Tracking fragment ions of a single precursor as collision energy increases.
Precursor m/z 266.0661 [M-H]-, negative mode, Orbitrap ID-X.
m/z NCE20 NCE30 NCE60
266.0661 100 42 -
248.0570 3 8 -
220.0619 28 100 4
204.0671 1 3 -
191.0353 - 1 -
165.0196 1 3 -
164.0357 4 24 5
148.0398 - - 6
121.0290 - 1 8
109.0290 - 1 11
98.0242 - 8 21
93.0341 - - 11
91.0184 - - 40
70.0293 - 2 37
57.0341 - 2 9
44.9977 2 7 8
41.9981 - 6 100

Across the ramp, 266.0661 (C12H12NO6-) is the base peak at the low end and 41.9981 (CNO-) at the high end.
FRAGMENTS: 220.0619 C11H10NO4-, 164.0357 C8H6NO3-, 109.0290 C6H5O2-, 98.0242 C4H4NO2-, 93.0341 C6H5O-, 91.0184 C6H3O-, 70.0293 C3H4NO-, 41.9981 CNO-
FORMULA: C12H13NO6
SMILES: CC(O)(CNC(=O)c1ccc2c(c1)OCO2)C(=O)O
